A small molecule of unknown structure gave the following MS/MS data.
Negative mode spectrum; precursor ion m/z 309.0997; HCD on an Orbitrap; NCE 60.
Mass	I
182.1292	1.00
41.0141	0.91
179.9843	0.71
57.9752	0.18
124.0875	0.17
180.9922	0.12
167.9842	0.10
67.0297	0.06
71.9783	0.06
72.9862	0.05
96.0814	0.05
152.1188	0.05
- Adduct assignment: [M-H]-
- Mass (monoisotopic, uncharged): 310.1075
- Write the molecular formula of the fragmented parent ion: C11H16F3N4OS-
- Major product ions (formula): 179.9843 C4HF3N3S-; 167.9842 C3HF3N3S-; 96.0814 C6H10N-
- Assign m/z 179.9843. C4HF3N3S-
- What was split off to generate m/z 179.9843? C7H15NO
- Neutral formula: C11H17F3N4OS
- Total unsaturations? 4
- Functional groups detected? tertiary amine, aniline nitrogen, morpholine, trifluoromethyl
- Assigned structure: CC1(C)CN(CCNc2nc(C(F)(F)F)ns2)CCO1
